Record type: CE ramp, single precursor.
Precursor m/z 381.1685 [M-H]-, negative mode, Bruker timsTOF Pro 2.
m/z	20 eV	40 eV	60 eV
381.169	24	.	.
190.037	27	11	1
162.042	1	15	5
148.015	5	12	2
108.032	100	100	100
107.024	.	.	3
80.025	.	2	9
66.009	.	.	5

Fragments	190.037 C7H4N5O2-; 162.042 C6H4N5O-; 108.032 C3H2N5-
Formula	C19H22N6O3
Smiles	COc1cccc(C2CCN(C(=O)CCc3nc(-c4nnc[nH]4)no3)CC2)c1
